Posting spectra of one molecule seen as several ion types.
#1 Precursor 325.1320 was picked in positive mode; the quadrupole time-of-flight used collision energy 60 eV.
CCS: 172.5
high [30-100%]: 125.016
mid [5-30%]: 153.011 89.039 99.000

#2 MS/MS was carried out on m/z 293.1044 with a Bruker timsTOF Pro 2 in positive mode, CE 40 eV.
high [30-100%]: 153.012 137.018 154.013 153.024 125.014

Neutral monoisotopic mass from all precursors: 324.1247 from 325.1320 as [M+H]+; 324.1233 from 293.1044 as [M+H-CH3OH]+.
FORMULA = C16H21ClN2O3
FRAGMENTS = from the [M+H]+ precursor, 153.011 C8H6ClO+, 125.016 C7H6Cl+, 89.039 C7H5+
SMILES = CNC(=O)C1(COC)CCCN1C(=O)c1cccc(Cl)c1C
